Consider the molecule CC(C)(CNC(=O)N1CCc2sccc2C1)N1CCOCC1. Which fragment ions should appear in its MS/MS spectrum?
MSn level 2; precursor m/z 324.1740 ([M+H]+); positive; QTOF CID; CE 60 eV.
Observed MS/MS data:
{111.0267, 100} C6H7S+; {148.0223, 99} C8H6NS+; {123.0267, 54} C7H7S+; {151.0091, 34} C7H5NOS+; {166.0328, 33} C8H8NOS+; {139.0217, 20}; {104.0498, 19}; {79.0542, 15} C6H7+; {77.0386, 15}; {138.0375, 13} C7H8NS+; {88.0758, 12} C4H10NO+; {133.0525, 10}; {105.0575, 9}; {121.0109, 9} C7H5S+; {122.0068, 7} C6H4NS+; {122.0603, 7} C7H8NO+; {110.0188, 7} C6H6S+; {94.0654, 6} C6H8N+; {113.0221, 5}
Collision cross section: 178.1
